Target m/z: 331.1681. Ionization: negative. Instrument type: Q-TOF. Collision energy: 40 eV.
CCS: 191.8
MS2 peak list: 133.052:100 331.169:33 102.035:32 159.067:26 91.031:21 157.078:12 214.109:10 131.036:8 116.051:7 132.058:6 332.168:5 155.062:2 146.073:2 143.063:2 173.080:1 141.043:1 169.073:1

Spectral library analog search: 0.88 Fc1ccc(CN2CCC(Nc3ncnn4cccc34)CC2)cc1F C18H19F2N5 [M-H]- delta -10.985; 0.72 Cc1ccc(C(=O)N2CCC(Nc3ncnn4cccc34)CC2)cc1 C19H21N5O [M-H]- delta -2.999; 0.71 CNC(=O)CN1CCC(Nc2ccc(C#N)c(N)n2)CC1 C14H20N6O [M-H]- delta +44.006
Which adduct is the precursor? [M-H]-
Give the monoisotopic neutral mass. 332.1749
Neutral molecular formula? C19H20N6
Peak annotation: 214.109 C11H12N5-; 159.067 C8H7N4-; 157.078 C10H9N2-; 133.052 C6H5N4-; 132.058 C7H6N3-; 131.036 C6H3N4-; 116.051 C8H6N-; 102.035 C7H4N-
Connectivity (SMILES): N#Cc1cccc(CN2CCC(Nc3ncnn4cccc34)CC2)c1
